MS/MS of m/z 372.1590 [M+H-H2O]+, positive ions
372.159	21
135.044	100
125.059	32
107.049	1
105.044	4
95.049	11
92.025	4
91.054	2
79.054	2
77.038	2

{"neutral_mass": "389.1627", "candidate_formulas": "C24H23NO4 (-1.1 ppm), C13H25F2N3O8 (+3.4 ppm), C13H24F4N5O2P (+4.9 ppm); 48 CHNOPSFCl formulas within 5 ppm", "formula": "C24H23NO4", "smiles": "CCC(Oc1cccc(NC(=O)c2cccc(OC)c2)c1)C(=O)c1ccccc1", "name": "N-[3-(1-benzoylpropoxy)phenyl]-3-methoxybenzamide", "instrument": "Orbitrap ID-X", "collision_energy": "stepped or merged NCE 20/30/60"}
